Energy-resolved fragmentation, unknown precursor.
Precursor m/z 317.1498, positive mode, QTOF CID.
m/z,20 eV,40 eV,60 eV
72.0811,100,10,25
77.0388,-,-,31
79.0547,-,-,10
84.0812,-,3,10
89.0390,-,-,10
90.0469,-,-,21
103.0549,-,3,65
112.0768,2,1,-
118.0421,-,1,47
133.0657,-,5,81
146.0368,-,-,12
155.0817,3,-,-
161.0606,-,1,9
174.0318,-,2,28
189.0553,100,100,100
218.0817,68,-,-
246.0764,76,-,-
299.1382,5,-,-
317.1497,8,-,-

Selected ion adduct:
[M+H]+
Assign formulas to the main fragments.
246.0764 C13H12NO4+, 218.0817 C12H12NO3+, 189.0553 C11H9O3+, 146.0368 C9H6O2+, 133.0657 C9H9O+, 118.0421 C8H6O+, 103.0549 C8H7+, 77.0388 C6H5+
Formula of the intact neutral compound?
C17H20N2O4
Canonical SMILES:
COc1cccc2c(C)c(C(=O)NCC(=O)N3CCCC3)oc12
